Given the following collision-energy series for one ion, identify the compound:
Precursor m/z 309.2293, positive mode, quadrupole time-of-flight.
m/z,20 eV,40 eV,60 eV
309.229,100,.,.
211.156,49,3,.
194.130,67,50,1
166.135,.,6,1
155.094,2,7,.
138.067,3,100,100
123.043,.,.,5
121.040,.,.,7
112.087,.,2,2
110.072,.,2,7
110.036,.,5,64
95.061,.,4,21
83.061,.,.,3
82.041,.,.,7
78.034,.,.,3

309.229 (C16H29N4O2+) dominates at low energy and 138.067 (C6H8N3O+) at high energy.
Q: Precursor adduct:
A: [M+H]+
Q: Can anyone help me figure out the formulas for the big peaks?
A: 211.156 C10H19N4O+; 194.130 C10H16N3O+; 138.067 C6H8N3O+; 95.061 C5H7N2+
Q: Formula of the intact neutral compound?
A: C16H28N4O2
Q: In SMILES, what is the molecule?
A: C1CC(C)(NC(=O)Nc2cnn(CC(C)C)c2CC)CCO1
